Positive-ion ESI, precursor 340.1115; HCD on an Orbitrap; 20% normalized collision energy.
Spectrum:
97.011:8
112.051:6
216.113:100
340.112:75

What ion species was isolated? [M+H]+. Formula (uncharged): C18H17N3O2S. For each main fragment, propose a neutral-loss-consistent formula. 216.113 C12H14N3O+; 112.051 C4H6N3O+; 97.011 C5H5S+. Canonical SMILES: O=C(Cc1ccsc1)N1CC(c2ccccc2)C(c2ncon2)C1.
